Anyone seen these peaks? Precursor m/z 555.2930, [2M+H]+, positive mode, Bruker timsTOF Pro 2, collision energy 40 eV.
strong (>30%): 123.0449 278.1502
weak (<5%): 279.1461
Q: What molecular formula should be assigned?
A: C14H19N3O3
Q: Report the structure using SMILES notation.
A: CCc1occc1C(=O)N1CCC2C(C1)NC(=O)N2C
